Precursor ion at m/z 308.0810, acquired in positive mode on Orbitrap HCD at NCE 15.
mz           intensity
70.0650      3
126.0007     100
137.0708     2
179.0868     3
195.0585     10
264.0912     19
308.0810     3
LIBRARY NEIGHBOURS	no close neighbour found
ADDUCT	[M+H]+
NEUTRAL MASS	307.0739
CANDIDATE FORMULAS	C8H18FNO8S (0.0 ppm), C12H13N5O3S (-0.6 ppm), C7H16F2N3O6P (-2.5 ppm), C6H19Cl2N7OS (-3.8 ppm), C9H14FN5O4S (-4.3 ppm); 31 CHNOPSFCl formulas within 5 ppm
FORMULA	C12H13N5O3S
PRECURSOR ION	C12H14N5O3S+
FRAGMENTS	264.0912 C11H14N5OS+, 195.0585 C9H11N2OS+, 126.0007 C5H4NOS+
GROUPS	carboxylic acid; amide; pyrrolidine
SMILES	Cc1nscc1C(=O)N1CCC(n2cc(C(=O)O)nn2)C1
